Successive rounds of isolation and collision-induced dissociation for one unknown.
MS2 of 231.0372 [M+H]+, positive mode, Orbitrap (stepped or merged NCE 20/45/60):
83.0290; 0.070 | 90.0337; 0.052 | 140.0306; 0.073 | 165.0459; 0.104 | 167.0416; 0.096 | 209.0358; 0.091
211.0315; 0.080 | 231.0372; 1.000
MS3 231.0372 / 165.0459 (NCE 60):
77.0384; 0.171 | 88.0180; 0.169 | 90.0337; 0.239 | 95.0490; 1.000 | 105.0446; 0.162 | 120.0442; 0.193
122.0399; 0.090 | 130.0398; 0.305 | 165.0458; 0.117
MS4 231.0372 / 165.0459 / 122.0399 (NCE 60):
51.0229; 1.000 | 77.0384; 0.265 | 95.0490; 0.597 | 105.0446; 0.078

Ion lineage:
C9H6F3N2O2+, minus CF2O gives C8H6FN2O+, minus CHNO gives C7H5FN+
{"formula": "C9H5F3N2O2", "smiles": "O=C(O)c1ccc2nc(C(F)(F)F)[nH]c2c1"}
